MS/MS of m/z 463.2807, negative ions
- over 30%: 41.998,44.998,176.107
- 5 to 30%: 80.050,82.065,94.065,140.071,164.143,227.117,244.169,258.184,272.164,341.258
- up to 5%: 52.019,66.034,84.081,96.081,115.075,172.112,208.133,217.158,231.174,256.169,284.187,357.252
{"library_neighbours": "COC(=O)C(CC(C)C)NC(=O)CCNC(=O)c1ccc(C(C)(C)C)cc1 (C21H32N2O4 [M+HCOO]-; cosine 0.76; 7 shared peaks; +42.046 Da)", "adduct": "[M+HCOO]-", "formula": "C24H38N2O4", "fragments": "258.184 C17H24NO-; 244.169 C16H22NO-; 176.107 C11H14NO-; 140.071 C7H10NO2-; 94.065 C6H8N-; 82.065 C5H8N-; 44.998 CHO2-; 41.998 CNO-", "diagnostic_ions": "41.998 = cyanate", "rdbe": "7", "smiles": "COC(=O)C(CC(C)C)NC(=O)C(CC(C)C)NC(=O)c1ccc(C(C)(C)C)cc1", "instrument": "Orbitrap ID-X", "collision_energy": "NCE 60"}
